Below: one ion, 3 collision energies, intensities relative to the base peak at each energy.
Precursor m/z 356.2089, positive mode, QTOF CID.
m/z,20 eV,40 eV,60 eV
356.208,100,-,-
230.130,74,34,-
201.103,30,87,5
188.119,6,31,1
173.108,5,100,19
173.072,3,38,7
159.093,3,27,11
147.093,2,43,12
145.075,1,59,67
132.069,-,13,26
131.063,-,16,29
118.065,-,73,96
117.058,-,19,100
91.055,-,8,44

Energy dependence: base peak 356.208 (C19H26N5O2+) at low CE -> 117.058 (C8H7N+) at high CE.
Q: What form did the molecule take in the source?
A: [M+H]+
Q: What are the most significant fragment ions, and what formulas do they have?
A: 230.130 C13H16N3O+, 201.103 C12H13N2O+, 188.119 C11H14N3+, 173.108 C11H13N2+, 173.072 C10H9N2O+, 159.093 C10H11N2+, 147.093 C9H11N2+, 132.069 C8H8N2+
Q: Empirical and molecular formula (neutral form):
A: C19H25N5O2
Q: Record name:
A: (4R,5S)-4-{[(3-tert-butyl-1,2,4-oxadiazol-5-yl)methyl]amino}-1-cyclopropyl-5-(pyridin-3-yl)pyrrolidin-2-one
Q: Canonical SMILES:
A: CC(C)(C)c1noc(CNC2CC(=O)N(C3CC3)C2c2cccnc2)n1
